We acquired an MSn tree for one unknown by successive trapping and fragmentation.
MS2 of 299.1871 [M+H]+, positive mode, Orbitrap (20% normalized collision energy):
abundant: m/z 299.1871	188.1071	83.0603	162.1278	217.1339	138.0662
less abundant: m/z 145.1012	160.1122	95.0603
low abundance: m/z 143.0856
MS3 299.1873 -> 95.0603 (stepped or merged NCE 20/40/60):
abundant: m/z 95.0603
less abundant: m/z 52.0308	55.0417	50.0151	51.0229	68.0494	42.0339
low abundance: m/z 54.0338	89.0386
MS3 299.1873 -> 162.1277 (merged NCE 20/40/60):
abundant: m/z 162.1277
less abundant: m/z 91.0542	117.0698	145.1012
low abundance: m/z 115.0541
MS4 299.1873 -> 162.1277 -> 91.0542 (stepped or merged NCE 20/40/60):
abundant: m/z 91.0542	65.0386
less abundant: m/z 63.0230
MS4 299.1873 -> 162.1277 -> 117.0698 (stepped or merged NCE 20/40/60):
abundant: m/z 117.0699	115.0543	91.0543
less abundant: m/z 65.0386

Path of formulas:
C17H23N4O+ -(C12H16N2O)-> C5H7N2+
C17H23N4O+ -(C6H7N3O)-> C11H16N+ -(C4H9N)-> C7H7+
C17H23N4O+ -(C6H7N3O)-> C11H16N+ -(C2H7N)-> C9H9+
Q: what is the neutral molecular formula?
C17H22N4O
Proposed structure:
Cn1nccc1CNC(=O)N1CCC(Cc2ccccc2)C1
Name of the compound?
3-benzyl-N-[(1-methyl-1H-pyrazol-5-yl)methyl]pyrrolidine-1-carboxamide
